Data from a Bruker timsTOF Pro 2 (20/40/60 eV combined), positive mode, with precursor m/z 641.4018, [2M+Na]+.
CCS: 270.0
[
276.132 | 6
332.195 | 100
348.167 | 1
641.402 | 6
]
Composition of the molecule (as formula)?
C16H27N3O3
Looking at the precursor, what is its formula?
C32H54N6NaO6+
Product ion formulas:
332.195 C16H27N3NaO3+, 276.132 C12H19N3NaO3+
Structure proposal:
COC(=O)C(C)(C)NC(=O)c1cc(C(C)C)n(C(C)(C)C)n1
Library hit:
methyl 2-{[1-tert-butyl-5-(propan-2-yl)-1H-pyrazol-3-yl]formamido}-2-methylpropanoate
